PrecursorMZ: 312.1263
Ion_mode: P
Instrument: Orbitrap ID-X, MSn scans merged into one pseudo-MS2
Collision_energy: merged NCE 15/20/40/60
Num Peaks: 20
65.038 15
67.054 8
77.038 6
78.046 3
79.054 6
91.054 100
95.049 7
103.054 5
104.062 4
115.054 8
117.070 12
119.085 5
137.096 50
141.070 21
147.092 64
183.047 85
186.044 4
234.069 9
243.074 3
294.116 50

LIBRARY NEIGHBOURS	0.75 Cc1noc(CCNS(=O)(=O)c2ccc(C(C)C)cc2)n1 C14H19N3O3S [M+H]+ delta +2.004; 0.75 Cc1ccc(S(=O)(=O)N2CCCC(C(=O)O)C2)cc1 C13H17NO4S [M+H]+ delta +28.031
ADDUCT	[M+H]+
CANDIDATE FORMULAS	C15H21NO4S (-0.3 ppm), C10H22ClN5O2S (+2.4 ppm), C10H16F3N5O3 (-4.8 ppm); 19 CHNOPSFCl formulas within 5 ppm
FORMULA	C15H21NO4S
FRAGMENTS	294.116 C15H20NO3S+, 183.047 C9H11O2S+, 117.070 C9H9+, 91.054 C7H7+, 65.038 C5H5+
SMILES	CC(C)c1ccc(S(=O)(=O)NC2CCC(C(=O)O)C2)cc1
